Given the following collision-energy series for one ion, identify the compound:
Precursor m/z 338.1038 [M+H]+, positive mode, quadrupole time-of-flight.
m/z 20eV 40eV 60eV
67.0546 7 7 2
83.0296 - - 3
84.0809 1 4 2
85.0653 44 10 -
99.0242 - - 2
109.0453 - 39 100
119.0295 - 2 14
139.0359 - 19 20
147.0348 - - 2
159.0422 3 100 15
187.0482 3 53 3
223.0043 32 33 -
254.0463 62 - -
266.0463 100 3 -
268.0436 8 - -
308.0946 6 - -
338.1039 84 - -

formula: C14H18F3NO3S
smiles: CN(CC1CCOC1)S(=O)(=O)c1ccc(CC(F)(F)F)cc1
